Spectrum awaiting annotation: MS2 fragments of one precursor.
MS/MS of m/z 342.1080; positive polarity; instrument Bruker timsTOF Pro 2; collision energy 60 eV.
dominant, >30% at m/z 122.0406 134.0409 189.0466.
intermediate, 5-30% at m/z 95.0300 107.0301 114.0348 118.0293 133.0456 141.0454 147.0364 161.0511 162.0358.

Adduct [M+H]+ -> M = 342.1080 - 1.0073 = 341.1007 Da
Formula: C18H16FN3OS, +2.7 ppm, RDBE 12 (one of 76 candidates at 10 ppm).
Which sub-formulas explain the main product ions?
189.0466 C10H6FN2O+, loss of C8H11NS
161.0511 C9H6FN2+, loss of C9H11NOS
95.0300 C6H4F+, loss of C12H13N3OS
Each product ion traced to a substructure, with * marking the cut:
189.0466 *C(=O)c1cnn(-c2ccccc2F)c1
161.0511 *c1cnn(-c2ccccc2F)c1
95.0300 *c1ccccc1F
Final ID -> CSc1cccc(N(C)C(=O)c2cnn(-c3ccccc3F)c2)c1 | C18H16FN3OS
